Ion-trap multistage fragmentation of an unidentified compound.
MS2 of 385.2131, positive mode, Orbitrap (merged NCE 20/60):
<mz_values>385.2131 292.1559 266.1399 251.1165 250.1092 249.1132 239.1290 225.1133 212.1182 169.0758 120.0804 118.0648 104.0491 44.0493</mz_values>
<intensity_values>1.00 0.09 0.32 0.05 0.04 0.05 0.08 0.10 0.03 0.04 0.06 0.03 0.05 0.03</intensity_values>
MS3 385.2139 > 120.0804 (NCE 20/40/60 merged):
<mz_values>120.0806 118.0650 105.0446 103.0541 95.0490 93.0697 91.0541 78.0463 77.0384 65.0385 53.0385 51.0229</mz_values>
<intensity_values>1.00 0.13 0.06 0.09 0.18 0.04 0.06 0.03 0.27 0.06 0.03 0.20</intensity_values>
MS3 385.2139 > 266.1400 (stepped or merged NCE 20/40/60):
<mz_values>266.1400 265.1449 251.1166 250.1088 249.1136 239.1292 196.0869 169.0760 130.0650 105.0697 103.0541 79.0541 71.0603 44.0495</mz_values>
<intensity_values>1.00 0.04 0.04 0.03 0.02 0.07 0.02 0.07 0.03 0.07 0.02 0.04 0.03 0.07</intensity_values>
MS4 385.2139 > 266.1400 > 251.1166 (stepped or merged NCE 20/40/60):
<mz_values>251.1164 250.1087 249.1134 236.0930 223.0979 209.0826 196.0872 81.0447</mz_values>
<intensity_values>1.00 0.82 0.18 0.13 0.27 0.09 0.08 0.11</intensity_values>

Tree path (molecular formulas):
C23H25N6+ -(C15H15N5)-> C8H10N+
C23H25N6+ -(C8H9N)-> C15H16N5+ -(CH3)-> C14H13N5+
1. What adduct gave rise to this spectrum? [M+H]+
2. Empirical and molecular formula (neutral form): C23H24N6
3. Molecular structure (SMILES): c1nc(N2CCN(c3ccccc3)CC2)c2cnn(-c3cc(C)ccc3C)c2n1
